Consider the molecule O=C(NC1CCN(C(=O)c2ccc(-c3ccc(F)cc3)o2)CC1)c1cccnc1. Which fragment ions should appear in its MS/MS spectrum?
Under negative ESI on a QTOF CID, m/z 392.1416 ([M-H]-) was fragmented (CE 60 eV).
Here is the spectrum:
# Mass | I(rel) (%)
78.036 | 100
96.045 | 6
119.028 | 5
121.041 | 3
133.044 | 5
147.054 | 3
147.058 | 5
161.041 | 21
187.022 | 12
243.077 | 8
244.088 | 6
293.093 | 6
CCS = 205.9
